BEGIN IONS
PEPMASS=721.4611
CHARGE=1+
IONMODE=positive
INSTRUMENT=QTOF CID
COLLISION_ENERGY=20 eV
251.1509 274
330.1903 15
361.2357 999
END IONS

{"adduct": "[2M+H]+", "neutral_mass": "360.2274", "formula": "C18H28N6O2", "fragments": "361.2357 C18H29N6O2+; 251.1509 C12H19N4O2+", "rdbe": "8", "smiles": "C1(=O)CC(NCc2noc(C(C)(C)C)n2)C(c2c(C)nn(C)c2C)N1C"}
